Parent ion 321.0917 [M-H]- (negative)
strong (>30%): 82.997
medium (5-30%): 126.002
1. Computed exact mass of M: 322.0987
2. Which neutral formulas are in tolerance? C15H18N2O4S (+0.8 ppm), C18H14F4O (+2.8 ppm), C11H11F5N6 (+7.6 ppm); 69 CHNOPSFCl formulas within 10 ppm
3. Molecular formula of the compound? C15H18N2O4S
4. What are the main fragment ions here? 126.002 C5H4NOS-; 82.997 C4H3S-
5. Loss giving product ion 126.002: C10H13NO3
6. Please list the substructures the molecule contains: amide; methoxy; furan; thiophene
7. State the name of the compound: N2-[1-(5-ethylfuran-2-yl)-2-methoxyethyl]thiophene-2,4-dicarboxamide
8. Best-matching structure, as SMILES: CCc1ccc(C(COC)NC(=O)c2cc(C(N)=O)cs2)o1
9. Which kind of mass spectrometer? Bruker timsTOF Pro 2
10. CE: 60 eV
11. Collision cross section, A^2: 182.8
